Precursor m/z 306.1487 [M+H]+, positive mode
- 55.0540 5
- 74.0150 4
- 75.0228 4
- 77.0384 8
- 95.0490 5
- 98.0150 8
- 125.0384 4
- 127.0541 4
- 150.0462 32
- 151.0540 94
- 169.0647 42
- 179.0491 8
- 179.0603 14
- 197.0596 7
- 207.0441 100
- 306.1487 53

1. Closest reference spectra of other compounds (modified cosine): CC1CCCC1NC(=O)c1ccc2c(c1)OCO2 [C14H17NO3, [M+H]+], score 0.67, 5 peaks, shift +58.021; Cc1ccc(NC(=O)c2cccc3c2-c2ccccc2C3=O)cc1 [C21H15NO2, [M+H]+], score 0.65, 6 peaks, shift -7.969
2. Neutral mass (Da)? 305.1416
3. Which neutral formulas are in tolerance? C12H20F5NO2 (0.0 ppm), C20H19NO2 (-0.5 ppm), C10H17F2N7O2 (+0.8 ppm), C11H21FN5O2P (-0.9 ppm); 15 CHNOPSFCl formulas within 5 ppm
4. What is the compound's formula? C20H19NO2
5. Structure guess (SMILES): CC1CCN(C(=O)c2ccc3c(c2)C(=O)c2ccccc2-3)CC1
6. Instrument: Orbitrap ID-X, MSn scans merged into one pseudo-MS2
7. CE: NCE 20/40/45/60 merged
